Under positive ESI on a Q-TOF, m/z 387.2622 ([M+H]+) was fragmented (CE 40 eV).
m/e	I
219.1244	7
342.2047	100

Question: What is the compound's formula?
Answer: C19H30N8O
Question: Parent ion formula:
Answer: C19H31N8O+
Question: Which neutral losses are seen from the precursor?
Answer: C2H7N (dimethylamine or ethylamine) to 342.2047
Question: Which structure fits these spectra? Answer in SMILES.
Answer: CN(C)CC1CC(O)CN1c1cc(N2CCN(c3cnn(C)c3)CC2)ncn1
